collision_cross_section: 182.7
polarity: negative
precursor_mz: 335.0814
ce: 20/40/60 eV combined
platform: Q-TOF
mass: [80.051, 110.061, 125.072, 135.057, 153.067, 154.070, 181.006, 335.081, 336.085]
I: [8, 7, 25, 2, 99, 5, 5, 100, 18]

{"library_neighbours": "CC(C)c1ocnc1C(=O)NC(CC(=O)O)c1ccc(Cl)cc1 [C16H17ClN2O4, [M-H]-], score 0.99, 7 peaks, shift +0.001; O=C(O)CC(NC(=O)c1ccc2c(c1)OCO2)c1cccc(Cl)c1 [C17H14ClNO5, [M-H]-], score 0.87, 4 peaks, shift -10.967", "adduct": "[M-H]-", "formula": "C16H17ClN2O4", "groups": "carboxylic acid, amide, benzene ring, aryl chloride", "smiles": "CC(C)c1ocnc1C(=O)NC(CC(=O)O)c1ccccc1Cl", "name": "3-(2-chlorophenyl)-3-{[5-(propan-2-yl)-1,3-oxazol-4-yl]formamido}propanoic acid"}
